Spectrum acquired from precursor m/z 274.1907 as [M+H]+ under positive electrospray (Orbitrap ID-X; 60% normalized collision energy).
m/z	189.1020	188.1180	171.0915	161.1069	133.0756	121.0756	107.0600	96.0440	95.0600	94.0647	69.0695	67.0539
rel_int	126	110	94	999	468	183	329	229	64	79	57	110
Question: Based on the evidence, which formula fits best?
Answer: C16H23N3O
Question: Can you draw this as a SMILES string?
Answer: O=C(NC1CCCC1)C1CCCN(c2ccccn2)C1
